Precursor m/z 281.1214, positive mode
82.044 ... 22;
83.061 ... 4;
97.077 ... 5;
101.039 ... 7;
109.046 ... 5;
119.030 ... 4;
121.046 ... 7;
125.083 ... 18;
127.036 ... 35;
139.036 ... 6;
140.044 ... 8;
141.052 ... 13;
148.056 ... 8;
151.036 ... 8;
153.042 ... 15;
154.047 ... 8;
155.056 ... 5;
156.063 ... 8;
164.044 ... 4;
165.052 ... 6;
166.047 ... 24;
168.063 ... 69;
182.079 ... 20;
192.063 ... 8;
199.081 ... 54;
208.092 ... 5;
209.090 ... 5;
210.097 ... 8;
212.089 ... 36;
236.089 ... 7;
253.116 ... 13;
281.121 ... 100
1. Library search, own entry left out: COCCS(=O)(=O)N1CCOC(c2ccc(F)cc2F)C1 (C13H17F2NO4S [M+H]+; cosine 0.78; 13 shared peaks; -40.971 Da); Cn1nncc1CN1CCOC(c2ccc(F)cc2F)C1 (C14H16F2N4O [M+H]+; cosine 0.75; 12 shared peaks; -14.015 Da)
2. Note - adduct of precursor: [M+H]+
3. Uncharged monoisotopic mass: 280.1136
4. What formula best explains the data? C13H14F2N4O
5. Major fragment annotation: 212.089 C11H12F2NO+, 168.063 C9H8F2N+, 127.036 C7H5F2+
6. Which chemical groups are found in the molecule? tertiary amine; benzene ring; morpholine; aryl fluoride
7. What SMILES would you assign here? C1COC(c2ccc(F)cc2F)CN1Cc1c[nH]nn1
8. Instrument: Bruker timsTOF Pro 2
9. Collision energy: 20/40/60 eV combined
10. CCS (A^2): 162.5
